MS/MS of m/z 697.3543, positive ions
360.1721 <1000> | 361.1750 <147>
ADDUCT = [2M+Na]+
NEUTRAL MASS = 337.1824
FORMULA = C17H27N3O2S
RDBE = 6
INSTRUMENT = Bruker timsTOF Pro 2
COLLISION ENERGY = 20/40/60 eV combined
CCS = 265.4
